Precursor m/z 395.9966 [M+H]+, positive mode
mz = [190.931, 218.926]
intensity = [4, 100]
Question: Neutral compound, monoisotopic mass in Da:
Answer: 394.9881
Question: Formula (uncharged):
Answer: C16H9BrF3N3O
Question: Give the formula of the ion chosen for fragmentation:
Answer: C16H10BrF3N3O+
Question: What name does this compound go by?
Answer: 2-bromo-4,5-difluoro-N-[1-(2-fluorophenyl)-1H-pyrazol-4-yl]benzamide
Question: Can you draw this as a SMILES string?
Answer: O=C(Nc1cnn(-c2ccccc2F)c1)c1cc(F)c(F)cc1Br
Question: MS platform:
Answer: Bruker timsTOF Pro 2
Question: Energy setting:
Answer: 40 eV
Question: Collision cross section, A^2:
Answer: 179.9
